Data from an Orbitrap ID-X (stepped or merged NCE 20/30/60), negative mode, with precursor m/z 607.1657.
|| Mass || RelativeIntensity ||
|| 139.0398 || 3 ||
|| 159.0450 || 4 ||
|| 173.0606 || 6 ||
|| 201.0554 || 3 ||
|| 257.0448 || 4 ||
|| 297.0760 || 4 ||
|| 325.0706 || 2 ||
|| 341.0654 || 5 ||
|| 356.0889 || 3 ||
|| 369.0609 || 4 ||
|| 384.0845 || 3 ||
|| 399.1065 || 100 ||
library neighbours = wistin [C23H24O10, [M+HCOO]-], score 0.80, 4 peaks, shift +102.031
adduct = [M+HCOO]-
candidate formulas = C27H30O13 (-2.0 ppm), C19H37ClF2O12S (+2.3 ppm), C24H30F4N4O3S2 (-3.6 ppm); 352 CHNOPSFCl formulas within 5 ppm
formula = C27H30O13
fragments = 399.1065 C21H19O8-, 369.0609 C19H13O8-, 341.0654 C18H13O7-, 257.0448 C14H9O5-, 173.0606 C11H9O2-
class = Lignan glycosides
smiles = COc1cc(C2c3cc4c(c(OC5OC(CO)C(O)C(O)C5O)c3CC3COC(=O)C32)OCO4)cc(OC)c1O
name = alpha-peltatin-beta-D-glucoside
